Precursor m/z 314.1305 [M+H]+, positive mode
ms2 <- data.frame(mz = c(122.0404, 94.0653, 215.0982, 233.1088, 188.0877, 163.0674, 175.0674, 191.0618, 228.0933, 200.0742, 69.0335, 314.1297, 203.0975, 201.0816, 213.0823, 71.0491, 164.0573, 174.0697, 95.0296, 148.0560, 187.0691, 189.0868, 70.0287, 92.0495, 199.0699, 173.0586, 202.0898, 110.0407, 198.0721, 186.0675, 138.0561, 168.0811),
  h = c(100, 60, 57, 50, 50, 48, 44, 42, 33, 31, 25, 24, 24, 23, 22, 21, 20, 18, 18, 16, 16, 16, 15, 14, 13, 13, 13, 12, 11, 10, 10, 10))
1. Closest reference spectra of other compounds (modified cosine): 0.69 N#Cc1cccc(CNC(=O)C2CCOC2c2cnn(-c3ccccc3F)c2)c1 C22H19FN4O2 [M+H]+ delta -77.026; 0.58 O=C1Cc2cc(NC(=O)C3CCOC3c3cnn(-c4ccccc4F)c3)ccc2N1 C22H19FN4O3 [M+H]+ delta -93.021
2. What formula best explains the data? C17H16FN3O2
3. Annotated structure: C#CCNC(=O)C1CCOC1c1cnn(-c2ccccc2F)c1
4. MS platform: Bruker timsTOF Pro 2
5. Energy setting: 40 eV
6. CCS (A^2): 175.7
